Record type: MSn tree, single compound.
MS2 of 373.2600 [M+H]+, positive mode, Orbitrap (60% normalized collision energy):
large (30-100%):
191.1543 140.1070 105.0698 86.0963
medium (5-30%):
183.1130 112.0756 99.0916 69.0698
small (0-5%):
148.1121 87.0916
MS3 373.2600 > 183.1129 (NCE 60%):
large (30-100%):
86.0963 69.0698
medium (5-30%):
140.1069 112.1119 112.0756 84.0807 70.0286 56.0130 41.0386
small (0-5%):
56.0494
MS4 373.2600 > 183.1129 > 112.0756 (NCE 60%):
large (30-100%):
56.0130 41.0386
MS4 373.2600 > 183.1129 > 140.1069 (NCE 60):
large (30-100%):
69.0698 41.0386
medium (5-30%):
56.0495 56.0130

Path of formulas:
C21H33N4O2+ -(C12H18N2)-> C9H15N2O2+ -(C3H5NO)-> C6H10NO+
C21H33N4O2+ -(C12H18N2)-> C9H15N2O2+ -(CHNO)-> C8H14NO+
1. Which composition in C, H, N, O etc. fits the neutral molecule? C21H32N4O2
2. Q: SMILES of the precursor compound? O=C(CCNC(=O)N1CCN(CCc2ccccc2)CC1)N1CCCCC1
